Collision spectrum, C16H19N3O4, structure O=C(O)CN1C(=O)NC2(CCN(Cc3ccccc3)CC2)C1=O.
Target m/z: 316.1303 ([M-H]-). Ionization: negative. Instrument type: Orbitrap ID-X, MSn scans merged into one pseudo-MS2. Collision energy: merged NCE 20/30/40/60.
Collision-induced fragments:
strong (>30%): 272.140 [C15H18N3O2-] 316.129 [C16H18N3O4-]
medium (5-30%): 41.998 [CNO-] 84.009 [C3H2NO2-] 258.125 [C14H16N3O2-]
weak (<5%): 138.043 [C6H6N2O2-] 244.145 [C14H18N3O-]
